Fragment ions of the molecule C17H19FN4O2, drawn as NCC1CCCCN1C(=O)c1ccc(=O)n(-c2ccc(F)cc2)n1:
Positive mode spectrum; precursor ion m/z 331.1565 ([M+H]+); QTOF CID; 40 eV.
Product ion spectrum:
{"peak_list": [[77.040, 4], [79.055, 15], [81.071, 33], [95.030, 25], [98.097, 41], [123.036, 37], [133.046, 35], [189.047, 26], [217.042, 81], [234.067, 3], [313.147, 13], [314.132, 100]]}
Collision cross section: 185.9
